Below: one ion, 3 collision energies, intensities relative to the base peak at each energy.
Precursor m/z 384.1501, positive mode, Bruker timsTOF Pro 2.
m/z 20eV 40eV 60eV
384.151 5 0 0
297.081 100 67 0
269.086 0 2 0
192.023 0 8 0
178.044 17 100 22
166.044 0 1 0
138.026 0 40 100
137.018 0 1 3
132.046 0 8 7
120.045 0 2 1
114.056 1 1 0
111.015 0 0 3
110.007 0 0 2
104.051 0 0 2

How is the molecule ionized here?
[M+H]+
What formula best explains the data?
C19H21N5O2S
Write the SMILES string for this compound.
C1CN(C(=O)c2ccc(NCc3nc(-c4cnn(C)c4)cs3)cc2)CCO1
